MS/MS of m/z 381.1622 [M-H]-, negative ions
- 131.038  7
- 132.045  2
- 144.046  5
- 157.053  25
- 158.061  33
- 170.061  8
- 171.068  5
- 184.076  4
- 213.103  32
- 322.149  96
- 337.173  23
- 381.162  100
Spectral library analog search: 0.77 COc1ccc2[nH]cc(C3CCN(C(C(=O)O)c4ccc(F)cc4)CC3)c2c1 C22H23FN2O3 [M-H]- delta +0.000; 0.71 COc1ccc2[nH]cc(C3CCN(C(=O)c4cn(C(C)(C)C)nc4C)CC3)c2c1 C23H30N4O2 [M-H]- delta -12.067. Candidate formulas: C22H23FN2O3 (+0.5 ppm), C19H28Cl2N4 (+1.0 ppm), C21H28ClFO3 (-4.2 ppm), C15H28F2N4OS2 (+5.8 ppm), C20H31O3PS (-9.6 ppm); 91 CHNOPSFCl formulas within 10 ppm. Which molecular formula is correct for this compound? C22H23FN2O3. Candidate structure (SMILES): COc1ccc2[nH]cc(C3CCN(Cc4ccc(C(=O)O)cc4F)CC3)c2c1. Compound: 3-fluoro-4-{[4-(5-methoxy-1H-indol-3-yl)piperidin-1-yl]methyl}benzoic acid. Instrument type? Bruker timsTOF Pro 2. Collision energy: 20/40/60 eV combined. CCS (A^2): 190.7.
